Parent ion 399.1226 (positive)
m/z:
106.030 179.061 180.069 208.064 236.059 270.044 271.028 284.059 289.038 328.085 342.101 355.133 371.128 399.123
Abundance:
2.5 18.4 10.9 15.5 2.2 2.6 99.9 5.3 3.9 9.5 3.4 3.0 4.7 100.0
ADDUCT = [M+H]+
FORMULA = C20H19ClN4O3
FRAGMENTS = 328.085 C17H15ClN3O2+, 271.028 C14H8ClN2O2+, 180.069 C12H8N2+
GROUPS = amide, lactam, benzene ring, furan, pyrazole, aryl chloride
SMILES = CN1CCCN(C(=O)c2cc(-c3ccco3)n(-c3ccc(Cl)cc3)n2)CC1=O
INSTRUMENT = Bruker timsTOF Pro 2
COLLISION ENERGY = stepped 20/40/60 eV
CCS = 193.1
